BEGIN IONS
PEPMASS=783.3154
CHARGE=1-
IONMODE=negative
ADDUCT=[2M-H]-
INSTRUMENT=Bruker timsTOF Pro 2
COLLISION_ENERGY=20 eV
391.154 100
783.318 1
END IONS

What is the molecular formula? C16H28N2O7S
What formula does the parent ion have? C32H55N4O14S2-
Which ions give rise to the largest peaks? 391.154 C16H27N2O7S-
